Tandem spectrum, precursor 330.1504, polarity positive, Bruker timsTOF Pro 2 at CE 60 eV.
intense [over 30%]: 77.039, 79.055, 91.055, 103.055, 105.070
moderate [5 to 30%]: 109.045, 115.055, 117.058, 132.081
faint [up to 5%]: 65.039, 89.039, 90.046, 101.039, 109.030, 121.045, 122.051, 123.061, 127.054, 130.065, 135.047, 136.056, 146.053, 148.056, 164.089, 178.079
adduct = [M+H]+
formula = C19H20FNO3
smiles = Fc1cccc(C2CN(C(=O)C(OC)c3ccccc3)CCO2)c1
